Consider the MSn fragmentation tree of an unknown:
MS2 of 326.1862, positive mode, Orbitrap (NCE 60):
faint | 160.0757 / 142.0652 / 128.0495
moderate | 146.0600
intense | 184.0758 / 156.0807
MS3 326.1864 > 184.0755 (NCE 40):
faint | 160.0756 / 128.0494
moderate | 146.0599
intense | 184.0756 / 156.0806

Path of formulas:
C19H24N3O2+ -(C7H14N2O)-> C12H10NO+
Question: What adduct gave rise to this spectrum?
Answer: [M+H]+
Question: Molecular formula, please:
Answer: C19H23N3O2
Question: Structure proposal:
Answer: CNC(=O)C1CCN(C(=O)CCc2ccc3ccccc3n2)CC1
